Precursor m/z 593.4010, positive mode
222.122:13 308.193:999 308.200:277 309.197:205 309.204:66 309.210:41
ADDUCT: [2M+Na]+
FORMULA: C14H27N3O3
SMILES: CCN(CC(=O)O)C1CC(NC(=O)CN(C)C(C)C)C1
INSTRUMENT: Bruker timsTOF Pro 2
COLLISION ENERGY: 20 eV
CCS: 255.8
